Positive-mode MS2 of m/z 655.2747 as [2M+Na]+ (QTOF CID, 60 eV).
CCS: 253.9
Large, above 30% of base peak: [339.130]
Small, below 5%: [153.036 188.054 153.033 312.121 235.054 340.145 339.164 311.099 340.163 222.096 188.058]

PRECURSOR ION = C34H40N4NaO8+
FORMULA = C17H20N2O4
SMILES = CCOC(=O)c1ccc(NCc2ccc(OC)c(OC)c2)cn1
